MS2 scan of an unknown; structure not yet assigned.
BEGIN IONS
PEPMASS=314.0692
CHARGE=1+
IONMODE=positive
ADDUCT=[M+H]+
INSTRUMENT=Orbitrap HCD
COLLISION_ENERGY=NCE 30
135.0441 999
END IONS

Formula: C16H12ClN3O2
Name: MBCQ
Smiles: Clc1ccc2ncnc(NCc3ccc4c(c3)OCO4)c2c1
